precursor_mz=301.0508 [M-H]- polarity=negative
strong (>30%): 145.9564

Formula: C13H16Cl2N2O2
Smiles: CC1(C)CC(NC(=O)c2c(Cl)cncc2Cl)CCO1
Instrument: Bruker timsTOF Pro 2
Collision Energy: stepped 20/40/60 eV
Ccs: 166.7
